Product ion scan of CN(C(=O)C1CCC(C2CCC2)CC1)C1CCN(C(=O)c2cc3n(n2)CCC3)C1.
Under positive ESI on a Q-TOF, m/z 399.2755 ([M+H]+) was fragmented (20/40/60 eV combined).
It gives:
TALL (>30%): 135.0561,235.1565,399.2779 | MEDIUM (5-30%): 95.0867,204.1144 | SHORT (<5%): 81.0712,189.1143,207.1250
